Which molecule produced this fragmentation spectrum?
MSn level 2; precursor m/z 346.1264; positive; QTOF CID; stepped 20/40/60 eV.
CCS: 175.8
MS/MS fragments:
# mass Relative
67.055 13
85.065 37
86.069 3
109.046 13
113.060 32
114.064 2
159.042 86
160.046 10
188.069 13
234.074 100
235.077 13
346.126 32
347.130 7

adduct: [M+H]+
formula: C16H18F3NO4
groups: carboxylic acid, amide, benzene ring, trifluoromethyl
smiles: FC(F)(F)c1ccc(CN(CC(=O)O)C(=O)C2CCCOC2)cc1
